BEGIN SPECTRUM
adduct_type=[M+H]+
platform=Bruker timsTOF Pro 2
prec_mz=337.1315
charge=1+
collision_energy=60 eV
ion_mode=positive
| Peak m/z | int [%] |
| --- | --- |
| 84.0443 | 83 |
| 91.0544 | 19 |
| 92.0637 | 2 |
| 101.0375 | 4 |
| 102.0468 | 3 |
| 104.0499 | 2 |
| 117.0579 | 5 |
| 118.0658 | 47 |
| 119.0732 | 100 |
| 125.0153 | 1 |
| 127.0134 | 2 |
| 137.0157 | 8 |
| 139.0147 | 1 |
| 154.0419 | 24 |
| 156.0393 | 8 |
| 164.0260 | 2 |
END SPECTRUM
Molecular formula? C17H21ClN2O3. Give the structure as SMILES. CC1(C)COC(c2cccc(Cl)c2)CN1C(=O)C1CCC(=O)N1.
